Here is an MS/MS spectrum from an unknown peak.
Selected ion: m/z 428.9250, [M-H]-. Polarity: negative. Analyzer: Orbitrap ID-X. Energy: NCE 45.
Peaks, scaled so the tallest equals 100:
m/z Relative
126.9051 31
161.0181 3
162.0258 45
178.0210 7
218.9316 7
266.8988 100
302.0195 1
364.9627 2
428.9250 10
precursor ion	C14H10IN2O2S2-
formula	C14H11IN2O2S2
groups	sulfonamide; benzene ring; thiazole
smiles	Cc1cccc2sc(NS(=O)(=O)c3ccc(I)cc3)nc12
